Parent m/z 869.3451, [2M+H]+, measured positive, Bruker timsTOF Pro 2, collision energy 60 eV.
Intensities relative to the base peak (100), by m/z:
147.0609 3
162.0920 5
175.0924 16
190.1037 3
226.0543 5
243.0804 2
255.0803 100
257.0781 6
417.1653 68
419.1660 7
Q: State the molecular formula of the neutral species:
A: C22H27FN2O4S
Q: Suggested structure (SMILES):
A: CCN(C)C(=O)c1cccc(S(=O)(=O)N2CCC(O)(Cc3ccccc3F)CC2)c1
